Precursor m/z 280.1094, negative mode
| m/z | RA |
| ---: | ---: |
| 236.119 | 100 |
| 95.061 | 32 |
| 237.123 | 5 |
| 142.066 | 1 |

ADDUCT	[M-H]-
FORMULA	C16H15N3O2
FRAGMENTS	236.119 C15H14N3-; 95.061 C5H7N2-
NEUTRAL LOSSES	CO2 (carbon dioxide) to 236.119
RDBE	11
SMILES	Cc1cc(C)n(Cc2cc(C(=O)O)c3ccccc3n2)n1
NAME	2-[(3,5-dimethyl-1H-pyrazol-1-yl)methyl]quinoline-4-carboxylic acid
INSTRUMENT	Bruker timsTOF Pro 2
COLLISION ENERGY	20/40/60 eV combined
CCS	249.6
